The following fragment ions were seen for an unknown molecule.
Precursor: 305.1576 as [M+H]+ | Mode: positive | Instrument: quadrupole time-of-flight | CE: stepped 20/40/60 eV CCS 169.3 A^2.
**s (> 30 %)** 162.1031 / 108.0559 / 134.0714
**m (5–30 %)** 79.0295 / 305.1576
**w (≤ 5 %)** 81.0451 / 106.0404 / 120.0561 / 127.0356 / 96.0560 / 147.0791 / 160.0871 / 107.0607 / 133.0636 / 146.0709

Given [M+H]+, one obtains M = 305.1576 - 1.0073 = 304.1503 Da.
Searched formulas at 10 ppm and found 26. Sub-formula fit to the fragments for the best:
C16H18F2N4 +1.2 ppm, 100%
C11H16N10O -1.7 ppm, 100%
C13H19F3N4O -2.5 ppm, 99%
Explained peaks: C16H18F2N4 ties C11H16N10O. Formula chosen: C16H18F2N4 (+1.2 ppm, RDBE 9).
Annotated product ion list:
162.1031 C9H12N3+, loss of C7H7F2N
134.0714 C7H8N3+, loss of C9H11F2N
108.0559 C5H6N3+, loss of C11H13F2N
81.0451 C4H5N2+, loss of C12H14F2N2
79.0295 C4H3N2+, loss of C12H16F2N2
Bond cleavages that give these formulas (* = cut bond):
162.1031 *C1CCN(c2ncccn2)CC1
81.0451 *c1ncccn1
79.0295 *c1ncccn1
Final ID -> Fc1ccc(F)c(CNC2CCN(c3ncccn3)CC2)c1 | C16H18F2N4
